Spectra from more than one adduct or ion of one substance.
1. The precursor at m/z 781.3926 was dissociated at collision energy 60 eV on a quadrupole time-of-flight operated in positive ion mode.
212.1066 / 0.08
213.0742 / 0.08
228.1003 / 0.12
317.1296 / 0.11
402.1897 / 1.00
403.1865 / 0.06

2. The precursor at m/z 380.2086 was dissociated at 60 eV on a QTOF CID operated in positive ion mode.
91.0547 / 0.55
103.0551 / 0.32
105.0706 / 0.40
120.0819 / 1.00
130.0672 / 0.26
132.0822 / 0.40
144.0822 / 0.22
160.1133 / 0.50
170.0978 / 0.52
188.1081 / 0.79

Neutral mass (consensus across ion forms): 379.2017 from 781.3926 as [2M+Na]+, 379.2013 from 380.2086 as [M+H]+
{"formula": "C21H25N5O2", "fragments": "from the [2M+Na]+ precursor, 402.1897 C21H25N5NaO2+, 213.0742 C9H10N4NaO+", "smiles": "Cc1c(-c2cc(CNC(CN3CCCC3=O)c3ccccc3)on2)cnn1C"}
